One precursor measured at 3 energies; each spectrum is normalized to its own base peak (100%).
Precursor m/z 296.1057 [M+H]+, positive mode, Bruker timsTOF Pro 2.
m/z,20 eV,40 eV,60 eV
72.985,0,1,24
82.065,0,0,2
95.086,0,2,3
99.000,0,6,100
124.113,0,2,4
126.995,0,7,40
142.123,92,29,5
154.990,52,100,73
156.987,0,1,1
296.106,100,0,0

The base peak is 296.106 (C15H19ClNO3+) when the collision energy is low and 99.000 (C5H4Cl+) when it is high.
Q: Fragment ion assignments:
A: 154.990 C7H4ClO2+, 142.123 C8H16NO+, 126.995 C6H4ClO+, 99.000 C5H4Cl+
Q: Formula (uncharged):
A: C15H18ClNO3
Q: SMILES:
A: CC1(C)CN(C(=O)c2ccc(Cl)cc2O)C2COCC21
